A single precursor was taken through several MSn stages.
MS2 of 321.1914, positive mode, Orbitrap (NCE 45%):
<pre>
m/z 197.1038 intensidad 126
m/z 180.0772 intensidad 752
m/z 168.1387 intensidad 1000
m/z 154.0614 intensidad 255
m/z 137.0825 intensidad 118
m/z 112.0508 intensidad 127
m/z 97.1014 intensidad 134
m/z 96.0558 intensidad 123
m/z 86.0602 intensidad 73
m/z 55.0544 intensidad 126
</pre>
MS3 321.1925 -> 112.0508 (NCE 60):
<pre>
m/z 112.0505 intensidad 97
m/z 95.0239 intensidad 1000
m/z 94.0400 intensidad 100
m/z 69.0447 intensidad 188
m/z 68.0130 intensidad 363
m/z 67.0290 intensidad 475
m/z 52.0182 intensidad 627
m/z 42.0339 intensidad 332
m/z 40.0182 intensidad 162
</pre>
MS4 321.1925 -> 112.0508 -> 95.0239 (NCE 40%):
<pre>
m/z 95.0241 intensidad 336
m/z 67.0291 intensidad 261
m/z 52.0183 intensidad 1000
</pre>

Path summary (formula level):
C16H25N4O3+ -(C12H19NO2)-> C4H6N3O+ -(H3N)-> C4H3N2O+
{"adduct": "[M+H]+", "formula": "C16H24N4O3", "smiles": "c1(C(=O)OC)nccc(NCCNC(=O)CC2CCCCC2)n1"}
